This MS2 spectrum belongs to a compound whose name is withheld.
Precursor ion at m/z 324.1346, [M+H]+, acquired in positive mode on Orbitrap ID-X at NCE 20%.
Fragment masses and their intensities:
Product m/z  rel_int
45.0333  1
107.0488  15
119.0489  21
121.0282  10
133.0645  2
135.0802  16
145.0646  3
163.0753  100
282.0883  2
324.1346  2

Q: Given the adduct [M+H]+, what is the neutral mass? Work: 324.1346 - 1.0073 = 323.1273 Da.
5 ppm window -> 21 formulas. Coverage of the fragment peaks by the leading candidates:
C18H17N3O3 +1.0 ppm, 100%
C15H18FN3O4 -2.5 ppm, 100%
C16H22NO4P -4.1 ppm, 100%
C17H22ClNO3 -4.6 ppm, 100%
Rather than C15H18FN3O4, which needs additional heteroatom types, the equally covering C18H17N3O3 is selected (+1.0 ppm, RDBE 12).
Given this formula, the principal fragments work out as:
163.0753 C10H11O2+, loss of C8H7N3O
145.0646 C10H9O+, loss of C8H9N3O2
135.0802 C9H11O+, loss of C9H7N3O2
121.0282 C7H5O2+, loss of C11H13N3O
119.0489 C8H7O+, loss of C10H11N3O2
107.0488 C7H7O+, loss of C11H11N3O2
Interpreted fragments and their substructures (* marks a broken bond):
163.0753 *C(=O)c1ccccc1OCCC
135.0802 *c1ccccc1OCCC
121.0282 *Oc1ccccc1C(*)=O
119.0489 *CCOc1ccccc1*
Candidate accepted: CCCOc1ccccc1C(=O)Nc1nonc1-c1ccccc1, C18H17N3O3.
